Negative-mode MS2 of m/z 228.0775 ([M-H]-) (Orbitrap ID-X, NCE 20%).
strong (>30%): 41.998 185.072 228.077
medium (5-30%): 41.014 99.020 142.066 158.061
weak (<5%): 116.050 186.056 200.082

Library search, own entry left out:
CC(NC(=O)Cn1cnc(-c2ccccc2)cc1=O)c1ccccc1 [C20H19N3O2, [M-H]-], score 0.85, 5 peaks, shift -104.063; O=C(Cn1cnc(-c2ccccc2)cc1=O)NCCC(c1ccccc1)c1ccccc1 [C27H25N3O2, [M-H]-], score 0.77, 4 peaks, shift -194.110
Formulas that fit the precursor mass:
C9H15ClF3N (+1.2 ppm), C12H11N3O2 (-1.5 ppm), C7H12ClN7 (+2.2 ppm), C7H11F4N3O (+4.2 ppm)
Q: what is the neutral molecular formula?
C12H11N3O2
Top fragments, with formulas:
185.072 C11H9N2O-; 158.061 C10H8NO-; 41.998 CNO-
Identify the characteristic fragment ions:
41.998 = cyanate
Which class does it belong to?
Indoles and derivatives / Indoles
Functional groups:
benzene ring; indole
Molecular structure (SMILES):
c1ccc2c(CC3OC(N)=NC3=O)c[nH]c2c1
Identify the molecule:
(5R)-2-imino-5-(1H-indol-3-ylmethyl)-5H-1,3-oxazol-4-ol
